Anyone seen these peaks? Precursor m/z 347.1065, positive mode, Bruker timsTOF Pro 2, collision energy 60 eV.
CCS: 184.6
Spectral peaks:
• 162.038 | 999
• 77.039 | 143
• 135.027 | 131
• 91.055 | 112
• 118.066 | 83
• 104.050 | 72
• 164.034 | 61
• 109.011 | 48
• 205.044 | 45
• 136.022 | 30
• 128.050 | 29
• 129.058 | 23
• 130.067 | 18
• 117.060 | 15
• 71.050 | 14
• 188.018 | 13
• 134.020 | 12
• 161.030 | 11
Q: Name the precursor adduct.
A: [M+H]+
Q: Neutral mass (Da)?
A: 346.0987
Q: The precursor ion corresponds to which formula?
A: C17H19N2O4S+
Q: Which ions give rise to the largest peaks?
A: 205.044 C10H9N2OS+; 162.038 C9H8NS+; 104.050 C7H6N+; 91.055 C7H7+; 77.039 C6H5+
Q: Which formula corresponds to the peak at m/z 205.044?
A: C10H9N2OS+
Q: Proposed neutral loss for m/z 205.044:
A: C7H10O3
Q: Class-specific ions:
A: 77.039 = phenyl
Q: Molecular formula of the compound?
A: C17H18N2O4S
Q: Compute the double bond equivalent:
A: 10
Q: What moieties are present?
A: carboxylic acid, amide, benzene ring
Q: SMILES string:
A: O=C(O)CC1(NC(=O)c2cc(-c3ccccc3)ns2)CCOCC1
